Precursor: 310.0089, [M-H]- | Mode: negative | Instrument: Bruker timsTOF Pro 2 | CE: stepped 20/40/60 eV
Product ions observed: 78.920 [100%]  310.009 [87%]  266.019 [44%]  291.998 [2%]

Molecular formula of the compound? C13H14BrNO3. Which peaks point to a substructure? 78.920 = bromide. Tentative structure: CC(NC(=O)C1CC1C(=O)O)c1cccc(Br)c1.
